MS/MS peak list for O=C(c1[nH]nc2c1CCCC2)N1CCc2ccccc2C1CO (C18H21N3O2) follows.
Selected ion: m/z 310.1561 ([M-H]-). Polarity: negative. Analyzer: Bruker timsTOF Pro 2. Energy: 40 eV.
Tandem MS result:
m/z & abundance (%) & label \\
121.0768 & 100 & C7H9N2- \\
280.1455 & 62 & C17H18N3O- \\
119.0608 & 26 & C7H7N2- \\
144.0810 & 24 & C10H10N- \\
158.0618 & 15 & C10H8NO- \\
262.1356 & 15 & C17H16N3- \\
103.0547 & 8 & C8H7- \\
253.1338 & 6 & C16H17N2O- \\
